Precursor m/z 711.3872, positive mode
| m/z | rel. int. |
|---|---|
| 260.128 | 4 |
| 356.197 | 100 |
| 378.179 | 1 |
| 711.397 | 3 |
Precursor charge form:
[2M+H]+
Neutral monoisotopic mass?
355.1896
Determine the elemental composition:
C20H25N3O3
Give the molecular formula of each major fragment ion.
356.197 C20H26N3O3+; 260.128 C15H18NO3+
Structural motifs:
amide, methoxy, benzene ring, morpholine, pyrazole
Proposed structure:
COc1ccc2c(c1)C(C(=O)N1CCOCC1c1c(C)n[nH]c1C)CC2
MS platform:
Bruker timsTOF Pro 2
Collision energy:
20 eV
CCS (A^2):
257.2
